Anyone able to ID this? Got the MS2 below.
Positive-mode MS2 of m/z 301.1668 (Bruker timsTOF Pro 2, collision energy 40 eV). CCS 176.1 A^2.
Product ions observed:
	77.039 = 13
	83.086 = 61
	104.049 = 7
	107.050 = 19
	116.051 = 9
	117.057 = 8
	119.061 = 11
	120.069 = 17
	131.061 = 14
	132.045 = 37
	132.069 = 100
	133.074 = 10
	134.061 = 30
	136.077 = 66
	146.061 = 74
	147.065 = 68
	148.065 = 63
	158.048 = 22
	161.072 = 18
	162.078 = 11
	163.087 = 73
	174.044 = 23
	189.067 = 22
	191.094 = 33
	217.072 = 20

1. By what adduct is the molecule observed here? [M+H]+
2. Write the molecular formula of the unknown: C16H20N4O2
3. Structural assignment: C=C(C)CC(C)C(=O)Nc1cn(-c2cccc(OC)c2)nn1
